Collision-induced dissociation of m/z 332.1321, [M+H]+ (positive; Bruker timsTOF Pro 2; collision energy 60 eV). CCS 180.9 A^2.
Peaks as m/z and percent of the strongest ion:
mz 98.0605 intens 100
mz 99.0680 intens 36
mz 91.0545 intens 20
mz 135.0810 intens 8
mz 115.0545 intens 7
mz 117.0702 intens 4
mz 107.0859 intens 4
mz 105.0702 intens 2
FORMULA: C18H21NO3S
SMILES: Cc1cccc(OC(C)C(=O)NCCS(=O)c2ccccc2)c1
